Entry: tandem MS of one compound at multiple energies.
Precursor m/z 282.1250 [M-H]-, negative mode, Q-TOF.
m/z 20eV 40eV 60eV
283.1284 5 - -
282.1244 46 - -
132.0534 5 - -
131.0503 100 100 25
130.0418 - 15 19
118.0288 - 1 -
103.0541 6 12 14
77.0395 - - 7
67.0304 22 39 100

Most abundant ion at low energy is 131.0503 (C9H7O-); at high energy it is 67.0304 (C3H3N2-).
1. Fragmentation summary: 131.0503 C9H7O-, 103.0541 C8H7-, 67.0304 C3H3N2-
2. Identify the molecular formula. C16H17N3O2
3. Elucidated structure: CC(Cn1cccn1)NC(=O)C1=Cc2ccccc2OC1
4. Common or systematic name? N-[1-(1H-pyrazol-1-yl)propan-2-yl]-2H-chromene-3-carboxamide
